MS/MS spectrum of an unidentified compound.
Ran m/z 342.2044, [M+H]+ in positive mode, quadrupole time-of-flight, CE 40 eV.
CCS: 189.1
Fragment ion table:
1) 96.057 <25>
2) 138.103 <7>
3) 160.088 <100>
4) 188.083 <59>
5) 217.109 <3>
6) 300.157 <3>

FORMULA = C17H23N7O
SMILES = C(CNC(=O)c1cc(C)nc2c1c(C)nn2C)c1nncn1C(C)C
